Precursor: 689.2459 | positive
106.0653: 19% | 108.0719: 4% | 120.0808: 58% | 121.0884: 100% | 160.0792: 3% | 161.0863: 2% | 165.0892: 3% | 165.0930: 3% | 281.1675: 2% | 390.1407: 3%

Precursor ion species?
[2M+H]+
Determine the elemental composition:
C18H20N2O3S
Calc. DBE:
10
2D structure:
Cc1ccc(NS(=O)(=O)c2ccc(NC(=O)C3CC3)cc2)c(C)c1
Which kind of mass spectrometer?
Bruker timsTOF Pro 2
CE:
60 eV
Collision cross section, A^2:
259.7
